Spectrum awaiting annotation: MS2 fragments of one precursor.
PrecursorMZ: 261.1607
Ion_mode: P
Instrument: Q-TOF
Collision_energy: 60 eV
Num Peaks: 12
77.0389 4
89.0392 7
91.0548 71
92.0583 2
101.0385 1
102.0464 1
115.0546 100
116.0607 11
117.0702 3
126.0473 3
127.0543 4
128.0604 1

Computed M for [M+H]+: 261.1607 - 1.0073 = 260.1534
9 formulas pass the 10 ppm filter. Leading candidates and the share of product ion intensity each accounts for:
C12H21FN2O3 -0.8 ppm, 1%
C8H20N8S +1.0 ppm, 36%
C15H20N2O2 +3.6 ppm, 94%
C12H24N2O2S -9.3 ppm, 3%
C8H17FN8O +9.6 ppm, 90%
Looks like C15H20N2O2 is the answer: fragments fit, +3.6 ppm, RDBE 7.
Annotated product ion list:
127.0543 C10H7+, loss of C5H14N2O2
117.0702 C9H9+, loss of C6H12N2O2
115.0546 C9H7+, loss of C6H14N2O2
91.0548 C7H7+, loss of C8H14N2O2; benzyl/tropylium
89.0392 C7H5+, loss of C8H16N2O2
77.0389 C6H5+, loss of C9H16N2O2; phenyl
The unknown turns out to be 3-methyl-1-{[2-(prop-2-yn-1-yloxy)phenyl]methyl}-3-(propan-2-yl)urea; its formula is C15H20N2O2 and its SMILES is C#CCOc1ccccc1CNC(=O)N(C)C(C)C.
